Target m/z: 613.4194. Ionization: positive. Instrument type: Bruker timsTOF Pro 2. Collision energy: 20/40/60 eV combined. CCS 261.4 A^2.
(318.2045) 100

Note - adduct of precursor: [2M+Na]+. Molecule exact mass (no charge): 295.2147. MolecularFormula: C17H29NO3.
